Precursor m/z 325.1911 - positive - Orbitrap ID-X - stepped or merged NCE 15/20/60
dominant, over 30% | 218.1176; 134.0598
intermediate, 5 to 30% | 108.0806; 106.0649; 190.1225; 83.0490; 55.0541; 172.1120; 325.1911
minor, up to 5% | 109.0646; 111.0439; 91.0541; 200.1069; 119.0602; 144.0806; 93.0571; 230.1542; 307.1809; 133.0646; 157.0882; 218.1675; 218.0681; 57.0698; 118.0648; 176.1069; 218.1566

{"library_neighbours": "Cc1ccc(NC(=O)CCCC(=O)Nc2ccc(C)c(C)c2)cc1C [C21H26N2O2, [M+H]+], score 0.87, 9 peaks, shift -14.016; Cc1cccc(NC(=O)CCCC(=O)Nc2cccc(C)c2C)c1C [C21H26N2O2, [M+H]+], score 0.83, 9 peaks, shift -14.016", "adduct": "[M+H]+", "neutral_mass": "324.1838", "candidate_formulas": "C20H24N2O2 (+0.1 ppm), C12H26ClFN6O (-0.7 ppm), C15H27F3N2S (-2.7 ppm), C17H25FN2O3 (-3.4 ppm); 14 CHNOPSFCl formulas within 5 ppm", "formula": "C20H24N2O2", "smiles": "Cc1cccc(NC(=O)CCCCC(=O)Nc2cccc(C)c2)c1"}
